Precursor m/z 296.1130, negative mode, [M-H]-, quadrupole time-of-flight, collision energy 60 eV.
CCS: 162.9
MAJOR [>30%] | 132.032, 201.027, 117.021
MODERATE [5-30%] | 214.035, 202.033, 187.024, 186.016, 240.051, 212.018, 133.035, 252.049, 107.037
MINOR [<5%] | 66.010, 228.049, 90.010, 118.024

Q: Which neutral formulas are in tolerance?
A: C8H20N5O5P (+0.2 ppm), C13H14F3N5 (+0.5 ppm), C8H20FN7S2 (-1.0 ppm); 24 CHNOPSFCl formulas within 10 ppm
Q: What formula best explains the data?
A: C13H14F3N5
Q: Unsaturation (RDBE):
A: 8
Q: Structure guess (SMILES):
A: FC(F)(F)c1nc(N2CCC3CCCC32)c2nc[nH]c2n1
